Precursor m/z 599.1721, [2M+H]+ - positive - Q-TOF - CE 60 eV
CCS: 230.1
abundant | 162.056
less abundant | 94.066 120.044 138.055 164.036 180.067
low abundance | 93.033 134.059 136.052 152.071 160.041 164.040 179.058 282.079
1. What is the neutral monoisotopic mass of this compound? 299.0827
2. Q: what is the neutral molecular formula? C13H17NO5S
3. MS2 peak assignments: 162.056 C9H8NO2+, 120.044 C7H6NO+, 94.066 C6H8N+
4. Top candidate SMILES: CC(C)(C)S(=O)(=O)CC(=O)Nc1cccc(C(=O)O)c1
